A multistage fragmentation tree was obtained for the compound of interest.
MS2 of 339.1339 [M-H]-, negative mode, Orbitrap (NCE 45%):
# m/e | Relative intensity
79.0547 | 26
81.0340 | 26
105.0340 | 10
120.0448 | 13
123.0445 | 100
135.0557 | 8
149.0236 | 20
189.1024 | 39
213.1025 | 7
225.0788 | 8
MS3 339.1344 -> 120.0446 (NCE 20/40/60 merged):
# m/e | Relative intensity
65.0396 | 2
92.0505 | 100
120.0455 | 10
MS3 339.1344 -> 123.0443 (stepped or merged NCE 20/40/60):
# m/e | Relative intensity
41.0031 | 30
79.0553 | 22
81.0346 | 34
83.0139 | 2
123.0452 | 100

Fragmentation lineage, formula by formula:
C19H19N2O4- -(C12H13NO3)-> C7H6NO-
C19H19N2O4- -(C12H12N2O2)-> C7H7O2-
What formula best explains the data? C19H20N2O4
Structure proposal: Cc1cc(=O)oc(C)c1C(=O)Nc1ccccc1C(=O)N1CCCC1
